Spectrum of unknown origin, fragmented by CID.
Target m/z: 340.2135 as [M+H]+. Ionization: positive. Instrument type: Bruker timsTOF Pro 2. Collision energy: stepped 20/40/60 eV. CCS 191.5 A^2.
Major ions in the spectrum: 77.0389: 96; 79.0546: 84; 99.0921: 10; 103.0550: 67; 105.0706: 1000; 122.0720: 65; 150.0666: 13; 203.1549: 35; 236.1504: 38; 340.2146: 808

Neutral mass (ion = [M+H]+): 340.2135 - 1.0073 = 339.2062 Da.
Tolerance 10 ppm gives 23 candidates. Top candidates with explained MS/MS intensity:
C19H25N5O +0.9 ppm, 100%
C16H26FN5O2 -2.4 ppm, 100%
C17H30N3O2P -4.0 ppm, 100%
C18H29NO5 +4.9 ppm, 97%
C16H29N5OS -9.0 ppm, 100%
Result: C19H25N5O (+0.9 ppm, RDBE 10). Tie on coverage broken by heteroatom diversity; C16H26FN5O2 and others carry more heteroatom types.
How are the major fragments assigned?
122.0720 C6H8N3+, loss of C13H18N2O
105.0706 C8H9+, loss of C11H17N5O
103.0550 C8H7+, loss of C11H19N5O
79.0546 C6H7+, loss of C13H19N5O
77.0389 C6H5+, loss of C13H21N5O; phenyl
Here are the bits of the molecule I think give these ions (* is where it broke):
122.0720 *C1CCc2nncn2C1
105.0706 *Cc1ccccc1C
103.0550 *Cc1ccccc1C
79.0546 *c1ccccc1*
The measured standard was 1-[(2-methylphenyl)methyl]-4-{5H,6H,7H,8H-[1,2,4]triazolo[4,3-a]pyridine-6-carbonyl}piperazine (C19H25N5O), SMILES Cc1ccccc1CN1CCN(C(=O)C2CCc3nncn3C2)CC1.
